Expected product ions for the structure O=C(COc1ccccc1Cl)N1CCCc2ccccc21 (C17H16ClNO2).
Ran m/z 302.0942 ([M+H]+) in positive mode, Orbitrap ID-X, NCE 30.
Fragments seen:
118.0648	51
132.0806	15
133.0884	40
134.0961	12
141.0099	9
146.0599	48
146.0962	41
147.1037	3
151.0754	4
174.0914	100
175.0992	44
302.0956	22
